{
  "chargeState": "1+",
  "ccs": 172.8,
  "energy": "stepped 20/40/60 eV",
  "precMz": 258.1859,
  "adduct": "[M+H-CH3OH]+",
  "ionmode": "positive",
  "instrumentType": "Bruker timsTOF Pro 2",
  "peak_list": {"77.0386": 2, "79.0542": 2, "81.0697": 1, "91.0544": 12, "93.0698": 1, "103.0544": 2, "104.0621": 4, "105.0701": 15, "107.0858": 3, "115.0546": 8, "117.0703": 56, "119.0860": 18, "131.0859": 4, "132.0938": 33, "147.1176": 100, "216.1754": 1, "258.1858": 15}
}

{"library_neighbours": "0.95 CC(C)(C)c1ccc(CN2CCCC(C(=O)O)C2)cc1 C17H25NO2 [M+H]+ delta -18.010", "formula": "C18H27NO2", "fragments": "147.1176 C11H15+; 132.0938 C10H12+; 131.0859 C10H11+; 119.0860 C9H11+; 117.0703 C9H9+; 115.0546 C9H7+; 91.0544 C7H7+", "groups": "amide; methoxy; benzene ring", "smiles": "COC1(CC(=O)NCc2ccc(C(C)(C)C)cc2)CCC1", "name": "N-[(4-tert-butylphenyl)methyl]-2-(1-methoxycyclobutyl)acetamide"}
